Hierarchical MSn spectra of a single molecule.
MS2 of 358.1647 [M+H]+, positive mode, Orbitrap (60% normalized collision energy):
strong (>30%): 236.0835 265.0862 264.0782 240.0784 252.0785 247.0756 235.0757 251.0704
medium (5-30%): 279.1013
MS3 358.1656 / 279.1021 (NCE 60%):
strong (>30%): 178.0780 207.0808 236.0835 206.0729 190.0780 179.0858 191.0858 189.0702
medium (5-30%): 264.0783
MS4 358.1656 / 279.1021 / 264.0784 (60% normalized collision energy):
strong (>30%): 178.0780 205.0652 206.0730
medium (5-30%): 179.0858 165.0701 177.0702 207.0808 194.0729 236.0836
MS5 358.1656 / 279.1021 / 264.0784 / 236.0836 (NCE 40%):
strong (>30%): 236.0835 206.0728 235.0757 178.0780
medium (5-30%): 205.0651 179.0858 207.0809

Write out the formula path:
C20H24NO5+, minus C2H9NO2 gives C18H15O3+, minus CH3 gives C17H12O3+, minus CO gives C16H12O2+
{"formula": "C20H23NO5", "class": "Alkaloids and derivatives > Aporphines", "name": "Rogersine beta-N-oxide", "smiles": "COc1cc2c(cc1O)CC1c3c(cc(OC)c(OC)c3-2)CC[N+]1(C)[O-]"}
